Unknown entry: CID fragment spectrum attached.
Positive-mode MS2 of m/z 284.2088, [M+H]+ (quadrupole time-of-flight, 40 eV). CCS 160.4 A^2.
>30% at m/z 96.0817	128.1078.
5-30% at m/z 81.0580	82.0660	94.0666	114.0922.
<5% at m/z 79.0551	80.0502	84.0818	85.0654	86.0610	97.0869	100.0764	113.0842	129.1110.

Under [M+H]+, neutral M equals 284.2088 - 1.0073 = 283.2015 Da.
10 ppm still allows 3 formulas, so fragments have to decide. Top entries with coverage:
C10H26FN5O3 -1.6 ppm, 10%
C13H25N5O2 +2.5 ppm, 98%
C8H26ClN9 +5.5 ppm, 0%
Preferred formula C13H25N5O2 -- +2.5 ppm, RDBE 4, strongest fragment support.
How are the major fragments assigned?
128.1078 C7H14NO+, loss of C6H12N4O
114.0922 C6H12NO+, loss of C7H14N4O
96.0817 C6H10N+, loss of C7H16N4O2
94.0666 C6H8N+, loss of C7H18N4O2
85.0654 C5H9O+, loss of C8H17N5O
82.0660 C5H8N+, loss of C8H18N4O2
81.0580 C5H7N+, loss of C8H19N4O2
Possible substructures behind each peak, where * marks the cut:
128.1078 *CC1CC(OC)CN1C
114.0922 *C1CC(OC)CN1C
96.0817 *CC1CC(*)CN1C
94.0666 *CC1CC(*)CN1C
In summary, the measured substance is N1(C)CC(OC)CC1CN(C)Cc1nc(N(C)C)no1, of composition C13H25N5O2.
